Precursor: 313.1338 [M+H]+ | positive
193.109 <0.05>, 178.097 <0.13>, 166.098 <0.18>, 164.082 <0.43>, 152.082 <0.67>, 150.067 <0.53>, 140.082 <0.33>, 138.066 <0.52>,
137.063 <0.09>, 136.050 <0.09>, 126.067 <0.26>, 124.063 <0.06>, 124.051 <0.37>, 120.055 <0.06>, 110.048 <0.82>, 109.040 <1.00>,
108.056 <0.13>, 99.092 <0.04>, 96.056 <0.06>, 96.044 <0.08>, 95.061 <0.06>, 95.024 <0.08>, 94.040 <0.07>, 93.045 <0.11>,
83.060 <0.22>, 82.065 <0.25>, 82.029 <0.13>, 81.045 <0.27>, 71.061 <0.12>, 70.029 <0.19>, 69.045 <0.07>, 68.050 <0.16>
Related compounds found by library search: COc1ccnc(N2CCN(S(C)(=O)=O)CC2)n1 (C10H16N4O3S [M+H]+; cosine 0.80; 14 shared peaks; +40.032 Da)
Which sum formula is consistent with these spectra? C13H20N4O3S
What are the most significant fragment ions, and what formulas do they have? 152.082 C7H10N3O+, 150.067 C7H8N3O+, 138.066 C6H8N3O+, 110.048 C5H6N2O+, 109.040 C5H5N2O+
Top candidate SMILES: O=S(=O)(C1CC1)N1CCCN(c2nccc(OC)n2)CC1
Instrument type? Bruker timsTOF Pro 2
CE: 60 eV
Collision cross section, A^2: 162.5
